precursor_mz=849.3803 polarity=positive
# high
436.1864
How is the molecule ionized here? [2M+Na]+
What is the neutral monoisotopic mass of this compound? 413.1951
Formula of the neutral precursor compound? C22H27N3O5
Which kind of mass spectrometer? Bruker timsTOF Pro 2
Energy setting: 40 eV
CCS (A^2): 275.4
